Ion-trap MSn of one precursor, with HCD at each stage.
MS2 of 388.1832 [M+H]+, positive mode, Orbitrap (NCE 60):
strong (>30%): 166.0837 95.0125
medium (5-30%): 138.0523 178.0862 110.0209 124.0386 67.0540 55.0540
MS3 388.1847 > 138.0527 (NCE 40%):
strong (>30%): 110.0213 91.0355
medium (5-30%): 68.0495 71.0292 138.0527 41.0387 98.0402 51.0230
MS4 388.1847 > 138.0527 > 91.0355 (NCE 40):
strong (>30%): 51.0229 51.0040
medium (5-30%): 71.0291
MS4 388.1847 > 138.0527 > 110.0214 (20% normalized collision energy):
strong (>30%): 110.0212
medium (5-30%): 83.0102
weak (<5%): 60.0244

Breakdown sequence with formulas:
C18H25F3N3O3+ -(C13H18N2O3)-> C5H7F3N+ -(CH2FN)-> C4H5F2+
C18H25F3N3O3+ -(C13H18N2O3)-> C5H7F3N+ -(C2H4)-> C3H3F3N+
Formula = C18H24F3N3O3
Smiles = O=C(NC1CCN(C(=O)c2ccco2)CC1)C1CCCN(CC(F)(F)F)C1
Name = N-[1-(furan-2-carbonyl)piperidin-4-yl]-1-(2,2,2-trifluoroethyl)piperidine-3-carboxamide
